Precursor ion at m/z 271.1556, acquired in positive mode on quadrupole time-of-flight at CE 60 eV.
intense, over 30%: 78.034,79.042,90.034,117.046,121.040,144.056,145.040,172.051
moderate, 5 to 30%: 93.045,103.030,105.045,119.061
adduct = [M+H]+
neutral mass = 270.1481
precursor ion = C15H19N4O+
formula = C15H18N4O
groups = amide; pyridine; piperidine; pyrazole
smiles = CC1CCN(C(=O)c2cnn(-c3cccnc3)c2)CC1
